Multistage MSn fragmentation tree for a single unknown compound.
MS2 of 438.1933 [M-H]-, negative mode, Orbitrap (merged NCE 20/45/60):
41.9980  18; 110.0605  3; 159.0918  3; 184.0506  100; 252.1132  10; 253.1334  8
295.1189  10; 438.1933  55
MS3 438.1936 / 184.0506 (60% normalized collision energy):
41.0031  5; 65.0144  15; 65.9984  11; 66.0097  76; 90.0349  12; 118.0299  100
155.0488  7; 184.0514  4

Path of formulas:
C26H24N5O2-, minus C16H18N2O gives C10H6N3O-
formula: C26H25N5O2
smiles: c12ccccc1oc1c(N3CCC(C(=O)NCCc4c[nH]c5ccccc45)CC3)ncnc12
